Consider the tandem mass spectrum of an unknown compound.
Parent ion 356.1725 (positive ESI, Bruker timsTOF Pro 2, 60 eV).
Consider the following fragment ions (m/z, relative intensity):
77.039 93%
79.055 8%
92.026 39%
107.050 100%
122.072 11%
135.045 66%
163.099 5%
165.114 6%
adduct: [M+H]+
neutral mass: 355.1644
precursor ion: C18H22N5O3+
fragments: 135.045 C8H7O2+; 122.072 C6H8N3+; 107.050 C7H7O+; 79.055 C6H7+; 77.039 C6H5+
diagnostic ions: 135.045 = methylenedioxybenzyl or methoxybenzoyl, 77.039 = phenyl
formula: C18H21N5O3
rdbe: 11
groups: amide; methoxy; benzene ring
smiles: COc1cccc(C(=O)NCC(=O)N2CCn3c(nnc3C3CC3)C2)c1
